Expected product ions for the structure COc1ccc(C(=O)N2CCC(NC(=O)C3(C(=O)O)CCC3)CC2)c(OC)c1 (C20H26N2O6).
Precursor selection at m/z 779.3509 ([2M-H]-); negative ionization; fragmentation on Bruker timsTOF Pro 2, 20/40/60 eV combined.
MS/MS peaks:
98.061:8(C5H8NO-)  152.109:3(C9H14NO-)  180.067:9(C9H10NO3-)
181.135:2(C10H17N2O-)  345.183:100(C19H25N2O4-)  389.172:86(C20H25N2O6-)
Collision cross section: 272.3
